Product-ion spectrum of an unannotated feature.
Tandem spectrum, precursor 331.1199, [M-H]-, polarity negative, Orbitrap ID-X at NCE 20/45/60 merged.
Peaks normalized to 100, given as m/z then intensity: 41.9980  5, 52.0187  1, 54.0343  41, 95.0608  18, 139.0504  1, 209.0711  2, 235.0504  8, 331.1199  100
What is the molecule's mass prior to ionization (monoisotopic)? 332.1273
Precursor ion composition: C19H15N4O2-
What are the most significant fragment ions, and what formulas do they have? 235.0504 C14H7N2O2-, 95.0608 C5H7N2-, 41.9980 CNO-
Which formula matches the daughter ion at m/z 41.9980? CNO-
Precursor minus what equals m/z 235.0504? C5H8N2
Characteristic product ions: 41.9980 = cyanate
Which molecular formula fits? C19H16N4O2
Degree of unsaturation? 14
Which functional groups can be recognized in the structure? amide; benzene ring; pyrazole
What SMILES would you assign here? Cc1cc(C(=O)Nc2cccc(-c3nc4ccccc4o3)c2)n(C)n1
